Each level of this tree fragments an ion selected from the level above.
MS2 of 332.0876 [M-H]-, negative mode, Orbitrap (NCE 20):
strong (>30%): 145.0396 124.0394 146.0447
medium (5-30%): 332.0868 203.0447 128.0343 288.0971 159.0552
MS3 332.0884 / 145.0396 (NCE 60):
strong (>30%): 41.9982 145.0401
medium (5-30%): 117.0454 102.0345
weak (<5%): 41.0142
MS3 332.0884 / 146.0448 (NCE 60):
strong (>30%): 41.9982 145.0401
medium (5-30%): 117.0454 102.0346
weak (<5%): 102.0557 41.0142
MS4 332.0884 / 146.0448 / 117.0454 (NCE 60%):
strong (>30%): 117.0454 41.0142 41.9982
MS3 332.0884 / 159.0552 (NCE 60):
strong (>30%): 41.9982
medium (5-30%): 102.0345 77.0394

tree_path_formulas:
C15H14N3O6-, minus C7H9NO5 gives C8H5N2O-
C15H14N3O6-, minus C10H6N2O2 gives C5H8NO4-
C15H14N3O6-, minus C6H7NO5 gives C9H7N2O-
Formula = C15H15N3O6
Class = Organic acids and derivatives > Carboxylic acids and derivatives > Amino acids, peptides, and analogues
Smiles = O=C(O)CCC(NC(=O)Cn1cnc2ccccc2c1=O)C(=O)O
